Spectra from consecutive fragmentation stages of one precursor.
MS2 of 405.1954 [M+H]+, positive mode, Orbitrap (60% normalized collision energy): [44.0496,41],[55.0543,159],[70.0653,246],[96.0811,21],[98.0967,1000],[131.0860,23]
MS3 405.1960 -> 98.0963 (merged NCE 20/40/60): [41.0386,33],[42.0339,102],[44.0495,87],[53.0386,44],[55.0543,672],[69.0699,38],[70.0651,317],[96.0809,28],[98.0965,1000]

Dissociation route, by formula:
C20H29N4O3S+ -(C14H17N3O3S)-> C6H12N+
FORMULA	C20H28N4O3S
SMILES	CN1CCC(Oc2ccc(CNS(=O)(=O)c3cn4c(n3)CCCC4)cc2)CC1
